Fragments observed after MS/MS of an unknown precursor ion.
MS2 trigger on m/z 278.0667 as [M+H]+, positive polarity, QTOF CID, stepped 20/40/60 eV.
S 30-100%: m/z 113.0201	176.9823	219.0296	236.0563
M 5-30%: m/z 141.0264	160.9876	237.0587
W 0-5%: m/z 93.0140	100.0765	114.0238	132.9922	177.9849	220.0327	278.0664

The [M+H]+ assignment implies a neutral mass of 278.0667 - 1.0073 = 277.0594 Da.
Elemental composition C11H13F2NO3S (+3.6 ppm, RDBE 5), picked from 34 formulas within 10 ppm.
MS2 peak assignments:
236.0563 C9H12F2NO2S+, loss of ketene (C2H2O)
219.0296 C9H9F2O2S+, loss of C2H5NO
176.9823 C6H3F2O2S+, loss of C5H11NO
160.9876 C6H3F2OS+, loss of C5H11NO2
113.0201 C6H3F2+, loss of C5H11NO3S
Fragmentation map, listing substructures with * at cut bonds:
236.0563 *NCCCS(=O)(=O)c1ccc(F)c(F)c1
219.0296 *CCCS(=O)(=O)c1ccc(F)c(F)c1
176.9823 *S(=O)(=O)c1ccc(F)c(F)c1
113.0201 *c1ccc(F)c(F)c1
What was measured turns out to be CC(=O)NCCCS(=O)(=O)c1ccc(F)c(F)c1, i.e. C11H13F2NO3S.
